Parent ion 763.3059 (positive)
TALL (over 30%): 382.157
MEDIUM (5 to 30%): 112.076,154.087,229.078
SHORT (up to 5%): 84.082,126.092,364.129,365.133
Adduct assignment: [2M+H]+. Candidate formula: C21H20FN3O3. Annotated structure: CC(=O)N1CCC(C(=O)Nc2ccc3nc(-c4ccc(F)cc4)oc3c2)CC1. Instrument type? Bruker timsTOF Pro 2. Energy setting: 40 eV. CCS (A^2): 272.4.
